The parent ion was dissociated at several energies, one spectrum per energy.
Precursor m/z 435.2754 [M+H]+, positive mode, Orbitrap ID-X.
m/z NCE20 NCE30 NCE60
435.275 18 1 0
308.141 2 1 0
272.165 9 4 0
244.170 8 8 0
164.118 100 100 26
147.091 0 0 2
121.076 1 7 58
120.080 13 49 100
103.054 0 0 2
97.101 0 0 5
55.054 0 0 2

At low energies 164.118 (C9H14N3+) dominates the spectrum; 120.080 (C8H10N+) does so at high energies.
Question: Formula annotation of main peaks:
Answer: 164.118 C9H14N3+, 121.076 C7H9N2+, 120.080 C8H10N+
Question: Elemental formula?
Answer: C26H34N4O2
Question: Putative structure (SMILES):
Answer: O=C(CC1CCCCC1)NC(Cc1ccccc1)C(=O)N1CCN(c2ccccn2)CC1
Question: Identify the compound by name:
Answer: 2-CYCLOHEXYL-N-{1-OXO-3-PHENYL-1-[4-(PYRIDIN-2-YL)PIPERAZIN-1-YL]PROPAN-2-YL}ACETAMIDE
